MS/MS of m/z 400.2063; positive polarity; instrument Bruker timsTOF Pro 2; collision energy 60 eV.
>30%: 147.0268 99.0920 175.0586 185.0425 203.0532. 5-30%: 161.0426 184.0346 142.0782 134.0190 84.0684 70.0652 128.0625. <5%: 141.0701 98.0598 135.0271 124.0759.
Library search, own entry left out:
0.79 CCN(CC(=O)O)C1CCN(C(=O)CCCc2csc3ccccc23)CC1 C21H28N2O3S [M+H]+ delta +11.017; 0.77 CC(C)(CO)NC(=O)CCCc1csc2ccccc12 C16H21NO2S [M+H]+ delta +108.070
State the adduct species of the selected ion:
[M+H]+
Calc. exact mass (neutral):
399.1980
What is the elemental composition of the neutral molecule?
C22H29N3O2S
MS2 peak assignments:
203.0532 C12H11OS+; 185.0425 C12H9S+; 175.0586 C11H11S+; 147.0268 C9H7S+; 99.0920 C5H11N2+
SMILES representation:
s1cc(CCCC(=O)N2CCN(CC(=O)N3CCCC3)CC2)c2ccccc12
